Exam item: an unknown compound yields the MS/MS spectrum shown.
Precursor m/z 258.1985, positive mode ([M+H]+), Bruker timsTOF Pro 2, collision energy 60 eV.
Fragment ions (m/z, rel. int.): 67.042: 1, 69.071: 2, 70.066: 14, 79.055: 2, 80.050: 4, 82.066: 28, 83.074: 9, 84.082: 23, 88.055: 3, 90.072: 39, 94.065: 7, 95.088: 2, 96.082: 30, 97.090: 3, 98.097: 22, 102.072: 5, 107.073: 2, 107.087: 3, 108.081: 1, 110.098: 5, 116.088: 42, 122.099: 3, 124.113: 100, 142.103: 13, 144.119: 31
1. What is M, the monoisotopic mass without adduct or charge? 257.1903
2. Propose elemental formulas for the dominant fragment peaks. 124.113 C8H14N+, 116.088 C6H11FN+, 90.072 C4H9FN+
3. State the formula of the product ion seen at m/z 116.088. C6H11FN+
4. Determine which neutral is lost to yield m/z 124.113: C5H11FN2O
5. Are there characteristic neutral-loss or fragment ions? 84.082 = tetrahydropyridinium (piperidine type), 70.066 = pyrrolinium (proline/pyrrolidine immonium)
6. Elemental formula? C13H24FN3O
7. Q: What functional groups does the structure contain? amide; tertiary amine; piperidine; pyrrolidine
8. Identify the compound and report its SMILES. NC(=O)C1CCCN1C1CCN(CCCF)CC1
